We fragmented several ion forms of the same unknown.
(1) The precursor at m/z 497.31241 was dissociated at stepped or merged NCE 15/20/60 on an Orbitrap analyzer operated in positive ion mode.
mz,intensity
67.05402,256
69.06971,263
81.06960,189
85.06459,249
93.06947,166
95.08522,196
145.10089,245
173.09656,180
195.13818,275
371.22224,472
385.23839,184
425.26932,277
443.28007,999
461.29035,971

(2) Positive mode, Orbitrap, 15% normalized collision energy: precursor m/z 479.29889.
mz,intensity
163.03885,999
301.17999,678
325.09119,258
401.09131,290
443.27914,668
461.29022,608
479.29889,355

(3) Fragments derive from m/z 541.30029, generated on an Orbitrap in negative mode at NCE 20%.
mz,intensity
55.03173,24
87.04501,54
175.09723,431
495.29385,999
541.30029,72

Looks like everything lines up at 496.3051 from 497.31241 as [M+H]+, 496.3022 from 479.29889 as [M+H-H2O]+, 496.3021 from 541.30029 as [M+HCOO]- neutral.
FORMULA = C27H44O8
FRAGMENTS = from the [M+H]+ precursor, 461.29035 C27H41O6+, 443.28007 C27H39O5+, 425.26932 C27H37O4+, 371.22224 C23H31O4+, 195.13818 C12H19O2+
SMILES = CC(O)(CO)CCC(O)C(C)(O)C1CCC2(O)C3=CC(=O)C4CC(O)C(O)CC4(C)C3CCC12C
REPORTED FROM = Vitex glabrata, Chenopodium quinoa, Vitex pinnata, among others
